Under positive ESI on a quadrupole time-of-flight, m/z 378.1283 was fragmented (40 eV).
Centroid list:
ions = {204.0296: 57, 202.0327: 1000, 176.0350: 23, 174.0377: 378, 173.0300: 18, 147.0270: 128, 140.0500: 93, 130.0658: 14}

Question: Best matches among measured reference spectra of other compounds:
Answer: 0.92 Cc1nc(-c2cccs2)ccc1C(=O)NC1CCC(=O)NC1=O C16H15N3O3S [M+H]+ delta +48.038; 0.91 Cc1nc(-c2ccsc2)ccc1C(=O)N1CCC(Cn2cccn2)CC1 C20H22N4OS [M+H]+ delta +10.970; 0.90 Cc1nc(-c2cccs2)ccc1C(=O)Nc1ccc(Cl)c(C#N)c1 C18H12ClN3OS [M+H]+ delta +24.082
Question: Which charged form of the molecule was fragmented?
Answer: [M+H]+
Question: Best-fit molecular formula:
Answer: C21H19N3O2S
Question: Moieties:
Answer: amide, lactam, benzene ring, pyridine, thiophene
Question: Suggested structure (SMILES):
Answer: Cc1nc(-c2cccs2)ccc1C(=O)Nc1ccccc1N1CCCC1=O
Question: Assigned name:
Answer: 2-methyl-N-[2-(2-oxopyrrolidin-1-yl)phenyl]-6-(thiophen-2-yl)pyridine-3-carboxamide
